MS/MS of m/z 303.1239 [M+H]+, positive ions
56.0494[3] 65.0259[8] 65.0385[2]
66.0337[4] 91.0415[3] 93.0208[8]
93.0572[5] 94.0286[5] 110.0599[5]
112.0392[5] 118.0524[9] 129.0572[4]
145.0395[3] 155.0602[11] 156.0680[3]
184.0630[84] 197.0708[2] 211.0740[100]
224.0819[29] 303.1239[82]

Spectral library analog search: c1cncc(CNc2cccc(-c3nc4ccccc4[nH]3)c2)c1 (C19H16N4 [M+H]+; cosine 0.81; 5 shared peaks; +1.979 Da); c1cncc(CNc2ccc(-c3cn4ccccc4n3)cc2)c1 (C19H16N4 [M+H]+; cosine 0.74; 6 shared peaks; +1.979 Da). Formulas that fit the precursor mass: C10H15F5N4O (+0.1 ppm), C18H14N4O (-0.5 ppm), C10H16ClFN8 (-1.4 ppm), C12H19ClF4N2 (-2.2 ppm); 23 CHNOPSFCl formulas within 5 ppm. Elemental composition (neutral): C18H14N4O. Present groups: aniline nitrogen; benzene ring; pyridine. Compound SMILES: c1ccc(CNc2ccc(-c3nc4ncccc4o3)cc2)nc1. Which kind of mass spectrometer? Orbitrap ID-X, MSn scans merged into one pseudo-MS2. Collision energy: stepped or merged NCE 20/40/60.
